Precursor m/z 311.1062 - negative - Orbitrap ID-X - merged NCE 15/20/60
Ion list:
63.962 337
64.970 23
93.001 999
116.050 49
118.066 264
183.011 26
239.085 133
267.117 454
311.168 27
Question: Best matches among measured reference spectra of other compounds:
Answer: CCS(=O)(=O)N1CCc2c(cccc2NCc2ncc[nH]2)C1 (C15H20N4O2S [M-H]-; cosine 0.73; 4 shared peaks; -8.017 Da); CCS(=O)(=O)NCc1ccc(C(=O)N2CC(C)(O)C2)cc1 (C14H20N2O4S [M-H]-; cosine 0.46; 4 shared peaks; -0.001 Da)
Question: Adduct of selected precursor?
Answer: [M-H]-
Question: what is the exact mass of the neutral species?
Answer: 312.1144
Question: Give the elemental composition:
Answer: C14H20N2O4S
Question: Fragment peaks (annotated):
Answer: 267.117 C13H19N2O2S-, 93.001 C2H5O2S-, 63.962 O2S-
Question: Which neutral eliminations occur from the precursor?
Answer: CO2 (carbon dioxide) to 267.117
Question: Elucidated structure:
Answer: c1cccc(C(C(=O)O)N2CCN(S(=O)(=O)CC)CC2)c1
